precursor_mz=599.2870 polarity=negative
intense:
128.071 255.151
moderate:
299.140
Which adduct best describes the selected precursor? [2M-H]-. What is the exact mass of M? 300.1474. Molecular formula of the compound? C17H20N2O3. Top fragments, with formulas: 299.140 C17H19N2O3-, 255.151 C16H19N2O-, 128.071 C6H10NO2-. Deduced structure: Cc1cn(CC(=O)N2CCCC(C(=O)O)C2)c2ccccc12. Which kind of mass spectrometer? Bruker timsTOF Pro 2. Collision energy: 60 eV. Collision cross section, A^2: 243.2.
